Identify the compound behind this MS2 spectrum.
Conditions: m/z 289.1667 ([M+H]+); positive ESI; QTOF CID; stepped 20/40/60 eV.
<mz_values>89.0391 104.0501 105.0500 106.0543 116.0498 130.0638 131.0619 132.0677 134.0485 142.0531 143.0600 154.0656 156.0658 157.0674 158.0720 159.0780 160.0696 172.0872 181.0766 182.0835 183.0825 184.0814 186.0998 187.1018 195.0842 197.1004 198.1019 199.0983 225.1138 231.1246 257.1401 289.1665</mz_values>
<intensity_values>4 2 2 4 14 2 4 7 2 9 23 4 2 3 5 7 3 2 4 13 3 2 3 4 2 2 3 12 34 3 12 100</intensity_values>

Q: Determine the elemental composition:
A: C15H20N4O2
Q: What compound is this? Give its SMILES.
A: COC1CN(c2cccc(-n3cc(C)cn3)n2)CC1OC
